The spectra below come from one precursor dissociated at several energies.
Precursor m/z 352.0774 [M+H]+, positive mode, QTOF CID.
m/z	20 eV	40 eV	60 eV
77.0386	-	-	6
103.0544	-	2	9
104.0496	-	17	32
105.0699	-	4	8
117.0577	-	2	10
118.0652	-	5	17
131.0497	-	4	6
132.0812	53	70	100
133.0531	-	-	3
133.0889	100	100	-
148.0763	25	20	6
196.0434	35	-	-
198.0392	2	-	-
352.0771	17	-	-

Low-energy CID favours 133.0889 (C9H11N+), whereas high-energy CID favours 132.0812 (C9H10N+).
{"fragments": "196.0434 C9H10NO2S+; 133.0889 C9H11N+; 132.0812 C9H10N+; 118.0652 C8H8N+; 104.0496 C7H6N+", "formula": "C17H18ClNO3S", "smiles": "COc1cc(C)c(Cl)cc1S(=O)(=O)N1CCCc2ccccc21"}
